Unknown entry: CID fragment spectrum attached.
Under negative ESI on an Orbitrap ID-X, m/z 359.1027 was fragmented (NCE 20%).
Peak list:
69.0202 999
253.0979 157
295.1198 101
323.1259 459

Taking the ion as [M+Cl]-, the neutral mass is 359.1027 - 34.9694 = 324.1333 Da.
Mass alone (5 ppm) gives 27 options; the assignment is C16H16N6O2, error -0.5 ppm, RDBE 12.
How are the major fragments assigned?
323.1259 C16H15N6O2-, loss of hydrogen chloride (ClH)
253.0979 C15H13N2O2-, loss of CH3ClN4
69.0202 CHN4-, loss of C15H15ClN2O2
Cleavage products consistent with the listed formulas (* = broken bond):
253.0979 *C(Cc1ccccc1)C(=O)Nc1cccnc1OC
69.0202 *n1cnnn1
Hence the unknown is COc1ncccc1NC(=O)C(Cc1ccccc1)n1cnnn1, corresponding to C16H16N6O2.
